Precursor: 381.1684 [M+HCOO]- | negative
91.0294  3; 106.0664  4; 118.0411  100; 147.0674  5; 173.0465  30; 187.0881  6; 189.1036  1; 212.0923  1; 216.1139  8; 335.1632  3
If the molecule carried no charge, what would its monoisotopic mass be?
336.1699
Candidate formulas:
C18H20N6O (+1.0 ppm), C16H30FO2PS (+4.1 ppm), C20H26F2S (-6.3 ppm); 41 CHNOPSFCl formulas within 10 ppm
Chemical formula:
C18H20N6O
What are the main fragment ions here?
216.1139 C12H14N3O-; 187.0881 C11H11N2O-; 173.0465 C8H5N4O-; 147.0674 C7H7N4-; 118.0411 C6H4N3-
What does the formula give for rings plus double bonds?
12
Which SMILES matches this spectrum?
O=C(NCc1nnc2ccccn12)NC1CCN(c2ccccc2)C1
Which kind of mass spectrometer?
Bruker timsTOF Pro 2
Which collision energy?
40 eV
Collision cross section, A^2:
193.9
